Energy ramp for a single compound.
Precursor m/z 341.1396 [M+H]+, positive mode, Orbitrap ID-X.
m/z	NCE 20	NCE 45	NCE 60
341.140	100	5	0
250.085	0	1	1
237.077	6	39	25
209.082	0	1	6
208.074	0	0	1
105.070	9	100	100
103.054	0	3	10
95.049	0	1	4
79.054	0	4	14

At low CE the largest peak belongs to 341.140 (C21H17N4O+); by high CE, 105.070 (C8H9+) is largest.
Assigned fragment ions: 237.077 C13H9N4O+, 105.070 C8H9+, 103.054 C8H7+, 79.054 C6H7+
Provide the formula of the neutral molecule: C21H16N4O
Predicted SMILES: c1ccc(CCn2c(-c3ccco3)nc3nc4ccccc4nc32)cc1
